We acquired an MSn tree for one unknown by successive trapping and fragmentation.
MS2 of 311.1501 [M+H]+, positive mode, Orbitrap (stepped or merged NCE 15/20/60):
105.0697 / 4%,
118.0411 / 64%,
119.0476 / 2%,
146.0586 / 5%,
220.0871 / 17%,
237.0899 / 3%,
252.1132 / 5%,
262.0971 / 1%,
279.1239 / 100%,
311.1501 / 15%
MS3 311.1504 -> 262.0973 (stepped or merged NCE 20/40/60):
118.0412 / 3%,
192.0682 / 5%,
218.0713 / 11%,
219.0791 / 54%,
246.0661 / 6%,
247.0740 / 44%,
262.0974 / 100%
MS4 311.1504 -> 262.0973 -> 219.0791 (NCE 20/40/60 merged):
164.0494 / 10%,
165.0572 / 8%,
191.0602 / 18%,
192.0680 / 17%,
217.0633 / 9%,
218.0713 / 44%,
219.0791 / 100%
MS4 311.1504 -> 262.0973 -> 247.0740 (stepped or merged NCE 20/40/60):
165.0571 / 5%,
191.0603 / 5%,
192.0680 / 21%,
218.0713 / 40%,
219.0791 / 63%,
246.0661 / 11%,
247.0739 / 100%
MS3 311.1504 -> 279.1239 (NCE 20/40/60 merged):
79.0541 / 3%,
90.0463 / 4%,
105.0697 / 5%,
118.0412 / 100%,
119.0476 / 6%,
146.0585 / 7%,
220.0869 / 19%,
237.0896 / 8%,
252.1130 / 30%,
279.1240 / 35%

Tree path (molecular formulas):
C17H19N4O2+ -(CH7NO)-> C16H12N3O+ -(CH3)-> C15H9N3O+
C17H19N4O2+ -(CH4O)-> C16H15N4O+
{"formula": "C17H18N4O2", "smiles": "O(C)C(CNc1ncnc2cnccc12)c1ccccc1OC"}
